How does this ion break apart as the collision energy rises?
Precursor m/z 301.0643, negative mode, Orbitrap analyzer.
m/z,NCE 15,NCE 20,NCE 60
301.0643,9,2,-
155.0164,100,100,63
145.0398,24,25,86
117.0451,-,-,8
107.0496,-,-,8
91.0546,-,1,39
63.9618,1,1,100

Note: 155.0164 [C7H7O2S-] is the top peak at low CE, replaced by 63.9618 [O2S-] once the energy is high.
adduct	[M-H]-
formula	C15H14N2O3S
smiles	Cc1ccc(S(=O)(=O)N2C(=O)CNc3ccccc32)cc1
